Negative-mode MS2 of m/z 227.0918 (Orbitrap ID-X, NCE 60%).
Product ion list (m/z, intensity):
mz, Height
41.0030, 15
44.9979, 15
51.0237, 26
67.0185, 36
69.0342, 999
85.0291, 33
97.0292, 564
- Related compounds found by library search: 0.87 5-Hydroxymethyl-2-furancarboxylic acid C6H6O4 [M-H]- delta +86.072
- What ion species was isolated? [M-H]-
- Candidate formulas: C9H18F2O2S (-2.1 ppm), C11H16O5 (-3.1 ppm), C7H12F4N4 (-3.2 ppm); 5 CHNOPSFCl formulas within 5 ppm
- Elemental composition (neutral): C11H16O5
- Assign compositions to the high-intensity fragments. 97.0292 C5H5O2-; 85.0291 C4H5O2-; 69.0342 C4H5O-; 67.0185 C4H3O-
- Putative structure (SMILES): C(O)(CCCC)C1OC(=O)C(C)=C1C(=O)O
- Compound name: Aspertamarinoic acid
